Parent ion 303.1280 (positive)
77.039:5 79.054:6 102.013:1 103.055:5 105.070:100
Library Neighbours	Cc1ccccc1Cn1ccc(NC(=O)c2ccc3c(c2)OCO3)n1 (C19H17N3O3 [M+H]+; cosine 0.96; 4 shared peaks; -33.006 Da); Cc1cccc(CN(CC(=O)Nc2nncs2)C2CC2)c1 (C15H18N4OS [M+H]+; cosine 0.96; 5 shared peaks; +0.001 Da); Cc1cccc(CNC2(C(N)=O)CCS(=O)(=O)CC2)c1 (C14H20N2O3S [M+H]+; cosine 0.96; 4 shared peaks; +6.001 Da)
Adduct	[M+H]+
Candidate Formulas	C15H18N4OS (+2.0 ppm), C12H16F6N2 (-3.5 ppm), C12H16F2N4O3 (+5.5 ppm), C9H18ClF3N6 (-8.7 ppm); 40 CHNOPSFCl formulas within 10 ppm
Formula	C15H18N4OS
Fragments	105.070 C8H9+, 79.054 C6H7+, 77.039 C6H5+
Diagnostic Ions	77.039 = phenyl
Groups	amide; tertiary amine; benzene ring
Smiles	Cc1ccc(CN(CC(=O)Nc2nncs2)C2CC2)cc1
Name	2-{cyclopropyl[(4-methylphenyl)methyl]amino}-N-(1,3,4-thiadiazol-2-yl)acetamide
Instrument	Bruker timsTOF Pro 2
Collision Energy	40 eV
Ccs	170.1
